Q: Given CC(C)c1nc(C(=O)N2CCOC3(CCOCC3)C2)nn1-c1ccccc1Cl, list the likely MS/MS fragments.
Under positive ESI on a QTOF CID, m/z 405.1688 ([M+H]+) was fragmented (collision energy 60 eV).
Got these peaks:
data = {151.0064: 100, 248.0599: (89, "C12H11ClN3O+"), 111.0003: (21, "C6H4Cl+"), 99.0002: 20, 247.0751: 18, 179.0013: 14, 139.0068: 13, 266.0701: 9, 123.0004: 6, 138.0111: 3, 291.1008: (2, "C14H16ClN4O+"), 97.0653: (2, "C6H9O+"), 115.0298: 2}
